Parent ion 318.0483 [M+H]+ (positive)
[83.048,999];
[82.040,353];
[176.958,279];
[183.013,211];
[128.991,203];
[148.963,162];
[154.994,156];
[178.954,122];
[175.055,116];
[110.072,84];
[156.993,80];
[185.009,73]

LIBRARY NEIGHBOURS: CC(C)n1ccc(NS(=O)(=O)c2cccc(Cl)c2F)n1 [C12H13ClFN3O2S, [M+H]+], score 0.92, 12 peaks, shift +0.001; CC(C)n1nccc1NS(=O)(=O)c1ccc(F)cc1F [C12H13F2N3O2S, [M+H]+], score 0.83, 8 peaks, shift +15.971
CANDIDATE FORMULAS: C12H13ClFN3O2S (+2.9 ppm), C14H11ClF3NO2 (-6.4 ppm), C13H5F6N3 (+7.1 ppm), C9H17ClFN3O2S2 (-7.7 ppm), C14H14Cl2FNO2 (+7.8 ppm); 74 CHNOPSFCl formulas within 10 ppm
FORMULA: C12H13ClFN3O2S
FRAGMENTS: 176.958 C6H3ClFOS+, 148.963 C5H3ClFS+, 128.991 C6H3ClF+, 82.040 C3H4N3+
RDBE: 7
SMILES: c1cn(C(C)C)nc1NS(=O)(=O)c1ccc(F)cc1Cl
INSTRUMENT: Bruker timsTOF Pro 2
COLLISION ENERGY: 60 eV
CCS: 163.5
